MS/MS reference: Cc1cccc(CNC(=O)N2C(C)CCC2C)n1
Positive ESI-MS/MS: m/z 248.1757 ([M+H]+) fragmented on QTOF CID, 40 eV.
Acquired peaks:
77.039 7 C6H5+
79.055 10 C6H7+
83.086 10 C6H11+
100.113 7 C6H14N+
106.066 100 C7H8N+
124.076 3 C7H10NO+
126.092 4 C7H12NO+
149.072 25 C8H9N2O+
